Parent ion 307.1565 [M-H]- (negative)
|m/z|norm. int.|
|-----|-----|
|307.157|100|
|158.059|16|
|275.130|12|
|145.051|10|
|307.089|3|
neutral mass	308.1637
formula	C18H20N4O
fragments	275.130 C17H15N4-, 158.059 C8H6N4-, 145.051 C7H5N4-
smiles	CCC(CNc1ncnc2cnccc12)(OC)c1ccccc1
instrument	Orbitrap ID-X
collision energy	stepped or merged NCE 20/45/60
